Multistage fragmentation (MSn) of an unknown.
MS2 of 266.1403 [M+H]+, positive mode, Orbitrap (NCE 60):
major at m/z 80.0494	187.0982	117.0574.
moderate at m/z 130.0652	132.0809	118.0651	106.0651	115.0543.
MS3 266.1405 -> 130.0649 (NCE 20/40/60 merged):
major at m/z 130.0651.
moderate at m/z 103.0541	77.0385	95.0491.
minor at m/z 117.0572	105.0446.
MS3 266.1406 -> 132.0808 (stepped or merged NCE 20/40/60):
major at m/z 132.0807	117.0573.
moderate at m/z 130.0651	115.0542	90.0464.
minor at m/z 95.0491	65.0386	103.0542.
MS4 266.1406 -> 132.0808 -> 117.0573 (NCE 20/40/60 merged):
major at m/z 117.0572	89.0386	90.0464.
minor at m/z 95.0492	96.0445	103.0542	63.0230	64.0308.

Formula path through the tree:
C15H16N5+ -(C6H8N4)-> C9H8N+
C15H16N5+ -(C6H6N4)-> C9H10N+ -(CH3)-> C8H7N+
- Determine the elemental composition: C15H15N5
- Which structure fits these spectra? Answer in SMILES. Cc1cc(C#N)nc(N2CCCC2c2cccnc2)n1
